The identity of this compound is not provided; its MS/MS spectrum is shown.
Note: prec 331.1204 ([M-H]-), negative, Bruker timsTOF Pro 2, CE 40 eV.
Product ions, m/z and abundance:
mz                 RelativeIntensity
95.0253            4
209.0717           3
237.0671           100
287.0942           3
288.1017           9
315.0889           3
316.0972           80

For [M-H]- the neutral molecule weighs 331.1204 + 1.0073 = 332.1277.
Formula: C19H16N4O2, +1.1 ppm, RDBE 14 (one of 67 candidates at 10 ppm).
Fragment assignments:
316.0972 C18H12N4O2-, loss of a methyl radical (CH3)
315.0889 C18H11N4O2-, loss of CH4
237.0671 C14H9N2O2-, loss of C5H6N2
95.0253 C4H3N2O-, loss of C15H12N2O
For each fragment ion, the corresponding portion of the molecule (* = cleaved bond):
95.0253 *Oc1cnccn1
Compound: c1cc(Oc2cnccn2)ccc1-c1nc2cc(OC)c(C)cc2[nH]1; Formula: C19H16N4O2
